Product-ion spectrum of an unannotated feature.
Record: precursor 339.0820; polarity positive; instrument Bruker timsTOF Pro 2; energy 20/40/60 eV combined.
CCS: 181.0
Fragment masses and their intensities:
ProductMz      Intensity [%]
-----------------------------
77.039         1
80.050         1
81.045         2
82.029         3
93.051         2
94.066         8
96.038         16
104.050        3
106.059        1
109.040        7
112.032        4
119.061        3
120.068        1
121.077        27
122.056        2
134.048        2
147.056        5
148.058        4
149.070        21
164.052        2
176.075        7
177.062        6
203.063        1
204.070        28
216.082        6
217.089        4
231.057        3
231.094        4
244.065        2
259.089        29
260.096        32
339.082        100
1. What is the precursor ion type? [M+H]+
2. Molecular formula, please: C15H15FN2O4S
3. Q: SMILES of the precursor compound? CC(C(=O)Nc1ccc(Oc2ccc(F)cc2)nc1)S(C)(=O)=O
